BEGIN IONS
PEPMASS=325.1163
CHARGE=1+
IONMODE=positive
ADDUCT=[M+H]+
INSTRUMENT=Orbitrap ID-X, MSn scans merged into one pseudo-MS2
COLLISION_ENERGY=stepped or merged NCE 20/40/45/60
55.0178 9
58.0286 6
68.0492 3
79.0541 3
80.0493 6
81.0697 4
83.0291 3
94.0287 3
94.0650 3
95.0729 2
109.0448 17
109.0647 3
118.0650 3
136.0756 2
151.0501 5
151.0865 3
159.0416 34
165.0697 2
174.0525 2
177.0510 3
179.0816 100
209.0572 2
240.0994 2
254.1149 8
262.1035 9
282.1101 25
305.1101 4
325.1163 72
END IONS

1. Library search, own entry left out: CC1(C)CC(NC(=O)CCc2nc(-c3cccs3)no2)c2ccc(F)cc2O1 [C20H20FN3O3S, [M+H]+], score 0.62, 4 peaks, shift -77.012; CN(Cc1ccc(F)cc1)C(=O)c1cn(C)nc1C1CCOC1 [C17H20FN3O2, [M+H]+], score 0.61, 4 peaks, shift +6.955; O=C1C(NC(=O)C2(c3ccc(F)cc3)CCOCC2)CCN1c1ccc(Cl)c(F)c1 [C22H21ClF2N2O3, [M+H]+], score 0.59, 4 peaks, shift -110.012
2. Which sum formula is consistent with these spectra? C16H15F3N2O2
3. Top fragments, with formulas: 282.1101 C15H15F3NO+; 262.1035 C15H14F2NO+; 254.1149 C14H15F3N+; 179.0816 C9H11N2O2+; 159.0416 C8H6F3+; 109.0448 C7H6F+; 58.0286 C2H4NO+; 55.0178 C3H3O+
4. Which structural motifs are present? ketone, urea, benzene ring, trifluoromethyl
5. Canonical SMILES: CN1C(=O)NC(c2cccc(C(F)(F)F)c2)C2=C1CCCC2=O
